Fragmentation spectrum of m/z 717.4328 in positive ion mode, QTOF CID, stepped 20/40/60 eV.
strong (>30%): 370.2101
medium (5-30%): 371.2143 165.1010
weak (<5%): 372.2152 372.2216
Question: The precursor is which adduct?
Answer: [2M+Na]+
Question: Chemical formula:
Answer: C19H29N3O3
Question: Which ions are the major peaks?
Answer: 370.2101 C19H29N3NaO3+; 165.1010 C7H14N2NaO+
Question: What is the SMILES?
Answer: COc1ccc(CCC(C)NC(=O)N2CCC(CC(N)=O)CC2)cc1
